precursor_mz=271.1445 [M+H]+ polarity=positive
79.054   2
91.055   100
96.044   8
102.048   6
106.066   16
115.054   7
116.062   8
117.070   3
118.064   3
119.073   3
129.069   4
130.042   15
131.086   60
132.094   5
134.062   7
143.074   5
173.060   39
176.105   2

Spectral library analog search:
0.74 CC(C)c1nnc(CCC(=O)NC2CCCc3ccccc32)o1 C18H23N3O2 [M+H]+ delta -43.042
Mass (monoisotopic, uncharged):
270.1368
Best-fit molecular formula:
C16H18N2O2
Composition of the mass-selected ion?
C16H19N2O2+
Note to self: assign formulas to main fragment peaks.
134.062 C8H8NO+; 131.086 C10H11+; 130.042 C9H6O+; 116.062 C9H8+; 115.054 C9H7+; 106.066 C7H8N+; 96.044 C5H6NO+; 91.055 C7H7+
Loss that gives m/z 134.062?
C8H11NO
Diagnostic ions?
91.055 = benzyl/tropylium
Please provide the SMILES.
C=CCC(C(=O)NCc1cnoc1C)c1ccccc1
Compound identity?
N-[(5-methyl-1,2-oxazol-4-yl)methyl]-2-phenylpent-4-enamide
Instrument:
Bruker timsTOF Pro 2
Collision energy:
40 eV
Collision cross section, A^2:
186.0
